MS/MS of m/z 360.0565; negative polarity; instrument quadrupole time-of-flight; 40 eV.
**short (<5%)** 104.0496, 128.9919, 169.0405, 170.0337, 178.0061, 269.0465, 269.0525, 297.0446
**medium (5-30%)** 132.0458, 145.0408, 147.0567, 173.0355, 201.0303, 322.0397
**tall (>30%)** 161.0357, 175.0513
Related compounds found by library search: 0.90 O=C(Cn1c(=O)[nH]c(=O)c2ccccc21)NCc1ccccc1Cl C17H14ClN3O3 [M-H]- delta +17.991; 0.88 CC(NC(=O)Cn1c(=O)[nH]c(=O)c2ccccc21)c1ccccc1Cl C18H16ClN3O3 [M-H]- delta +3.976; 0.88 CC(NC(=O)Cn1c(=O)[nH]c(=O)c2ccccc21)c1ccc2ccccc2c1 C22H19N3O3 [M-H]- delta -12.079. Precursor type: [M-H]-. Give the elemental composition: C17H13ClFN3O3. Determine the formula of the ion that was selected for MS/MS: C17H12ClFN3O3-. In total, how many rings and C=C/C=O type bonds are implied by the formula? 12. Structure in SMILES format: O=C(Cn1c(=O)[nH]c(=O)c2ccccc21)NCc1ccc(Cl)cc1F.
